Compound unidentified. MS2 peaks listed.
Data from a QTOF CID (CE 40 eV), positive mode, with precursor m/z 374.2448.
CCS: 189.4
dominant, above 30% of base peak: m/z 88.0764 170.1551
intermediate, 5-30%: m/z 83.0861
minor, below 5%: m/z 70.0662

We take [M+H]+, so the intact neutral weighs 374.2448 - 1.0073 = 373.2375 Da.
Even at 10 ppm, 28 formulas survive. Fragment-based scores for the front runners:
C18H32FN3O4 -0.4 ppm, 100%
C21H31N3O3 +2.6 ppm, 100%
C26H31NO -8.1 ppm, 100%
C17H27N9O +9.8 ppm, 100%
Candidates C21H31N3O3 and C26H31NO explain the spectrum equally; C21H31N3O3 is correct (+2.6 ppm, RDBE 8).
Interpretation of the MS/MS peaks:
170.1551 C10H20NO+, loss of C11H12N2O2
88.0764 C4H10NO+, loss of C17H22N2O2
83.0861 C6H11+, loss of C15H21N3O3
70.0662 C4H8N+, loss of C17H24N2O3
Note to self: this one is Cc1cc(C)cc(OCc2noc(CN(CC(C)O)C3CCCCC3)n2)c1, C21H31N3O3.
